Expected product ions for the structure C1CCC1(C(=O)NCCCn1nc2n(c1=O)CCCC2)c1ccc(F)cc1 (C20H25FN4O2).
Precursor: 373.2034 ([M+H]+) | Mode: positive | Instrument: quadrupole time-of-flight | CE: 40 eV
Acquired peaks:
149.077 , 100 C10H10F+; 180.114 , 59 C9H14N3O+; 121.045 , 46 C8H6F+; 152.082 , 23 C7H10N3O+; 109.045 , 15 C7H6F+; 234.130 , 4 C14H17FNO+; 206.098 , 3 C12H13FNO+; 129.071 , 3; 197.140 , 3 C9H17N4O+; 147.061 , 2 C10H8F+; 101.039 , 2 C8H5+
Collision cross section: 193.9
